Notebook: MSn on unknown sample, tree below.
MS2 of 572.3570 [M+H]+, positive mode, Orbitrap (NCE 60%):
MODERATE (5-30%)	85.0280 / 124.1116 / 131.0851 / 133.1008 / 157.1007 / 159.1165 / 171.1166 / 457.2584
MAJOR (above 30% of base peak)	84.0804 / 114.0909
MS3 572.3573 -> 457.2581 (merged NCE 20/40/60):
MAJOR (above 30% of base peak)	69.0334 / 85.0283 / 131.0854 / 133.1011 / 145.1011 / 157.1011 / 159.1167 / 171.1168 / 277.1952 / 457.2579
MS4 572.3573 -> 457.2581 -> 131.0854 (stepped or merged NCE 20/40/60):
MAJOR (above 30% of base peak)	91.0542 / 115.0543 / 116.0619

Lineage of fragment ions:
C33H50NO7+ -(C6H13NO)-> C27H37O6+ -(C17H26O6)-> C10H11+
Q: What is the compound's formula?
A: C33H49NO7
Q: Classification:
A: Benzenoids > Fluorenes
Q: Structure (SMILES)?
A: Cc1c(C(C)C2NCC(C)CC2O)ccc2c1CC1C2CC=C2CC(OC3OC(CO)C(O)C(O)C3O)CCC21C
Q: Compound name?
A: Veratrosine
Q: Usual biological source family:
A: Melanthiaceae
